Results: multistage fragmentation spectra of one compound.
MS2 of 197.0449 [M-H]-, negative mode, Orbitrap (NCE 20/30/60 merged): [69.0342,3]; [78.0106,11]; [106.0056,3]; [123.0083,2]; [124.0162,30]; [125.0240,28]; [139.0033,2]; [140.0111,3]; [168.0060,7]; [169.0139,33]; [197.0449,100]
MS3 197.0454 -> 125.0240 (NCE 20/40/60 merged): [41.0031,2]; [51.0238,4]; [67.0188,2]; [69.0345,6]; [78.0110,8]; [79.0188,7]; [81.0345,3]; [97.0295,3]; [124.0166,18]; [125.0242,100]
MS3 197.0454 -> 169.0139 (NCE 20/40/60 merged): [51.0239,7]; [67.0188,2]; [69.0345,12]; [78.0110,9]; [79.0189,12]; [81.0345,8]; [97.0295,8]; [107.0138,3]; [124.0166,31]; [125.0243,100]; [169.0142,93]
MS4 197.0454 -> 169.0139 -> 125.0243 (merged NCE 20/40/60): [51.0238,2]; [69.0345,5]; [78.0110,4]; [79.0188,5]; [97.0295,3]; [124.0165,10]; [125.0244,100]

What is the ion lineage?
C9H9O5- -(C3H4O2)-> C6H5O3-
C9H9O5- -(C2H4)-> C7H5O5- -(CO2)-> C6H5O3-
FORMULA: C9H10O5
CLASS: Benzenoids > Benzene and substituted derivatives > Benzoic acids and derivatives
SMILES: CCOC(=O)c1cc(O)c(O)c(O)c1
NAME: Ethyl gallate
